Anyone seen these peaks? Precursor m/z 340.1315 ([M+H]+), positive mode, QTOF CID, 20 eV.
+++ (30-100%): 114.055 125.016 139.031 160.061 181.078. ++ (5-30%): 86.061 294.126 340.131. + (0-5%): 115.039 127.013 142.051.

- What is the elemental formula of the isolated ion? C17H23ClNO4+
- What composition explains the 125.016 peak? C7H6Cl+
- Seeing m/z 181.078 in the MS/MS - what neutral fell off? C6H9NO4
- Are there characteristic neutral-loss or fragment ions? 125.016 = chlorobenzyl
- So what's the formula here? C17H22ClNO4
- Report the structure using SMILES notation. CCC(C)C(NC(=O)C1CCC(C(=O)O)O1)c1ccc(Cl)cc1
